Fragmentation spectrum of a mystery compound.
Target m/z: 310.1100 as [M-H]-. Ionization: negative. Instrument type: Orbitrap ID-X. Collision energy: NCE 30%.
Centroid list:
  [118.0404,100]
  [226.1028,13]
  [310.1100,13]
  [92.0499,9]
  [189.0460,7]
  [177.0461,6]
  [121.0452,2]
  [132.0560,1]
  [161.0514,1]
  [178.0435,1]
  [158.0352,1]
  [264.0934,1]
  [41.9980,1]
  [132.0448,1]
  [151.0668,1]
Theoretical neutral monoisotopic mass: 311.1182
Composition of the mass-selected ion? C16H13FN5O-
Which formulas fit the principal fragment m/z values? 118.0404 C6H4N3-
Assign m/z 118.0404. C6H4N3-
Product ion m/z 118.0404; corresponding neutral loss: C10H9FN2O
MolecularFormula: C16H14FN5O
RDBE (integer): 12
Contained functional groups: amide, benzene ring, aryl fluoride
Can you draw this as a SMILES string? CC(=NNC(=O)Cn1nc2ccccc2n1)c1ccc(F)cc1
